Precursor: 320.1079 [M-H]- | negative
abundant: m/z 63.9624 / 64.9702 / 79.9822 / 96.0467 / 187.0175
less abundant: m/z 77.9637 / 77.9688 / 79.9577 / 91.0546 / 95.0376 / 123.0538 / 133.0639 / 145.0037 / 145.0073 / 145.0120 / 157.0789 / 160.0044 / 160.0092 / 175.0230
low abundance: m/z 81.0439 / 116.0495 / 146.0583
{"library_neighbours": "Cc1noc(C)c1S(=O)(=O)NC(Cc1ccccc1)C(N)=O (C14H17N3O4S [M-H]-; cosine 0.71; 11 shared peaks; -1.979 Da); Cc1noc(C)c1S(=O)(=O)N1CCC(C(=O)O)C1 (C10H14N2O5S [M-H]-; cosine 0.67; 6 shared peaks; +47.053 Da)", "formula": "C15H19N3O3S", "precursor_ion": "C15H18N3O3S-", "fragments": "187.0175 C6H7N2O3S-; 145.0073 C4H5N2O2S-; 96.0467 C5H6NO-; 91.0546 C7H7-; 79.9822 H2NO2S-; 79.9577 O3S-; 64.9702 HO2S-; 63.9624 O2S-", "groups": "secondary amine, sulfonamide, benzene ring, pyrrolidine", "smiles": "Cc1noc(C)c1S(=O)(=O)NC1CNCC1c1ccccc1", "instrument": "Bruker timsTOF Pro 2", "collision_energy": "60 eV", "ccs": "170.0"}
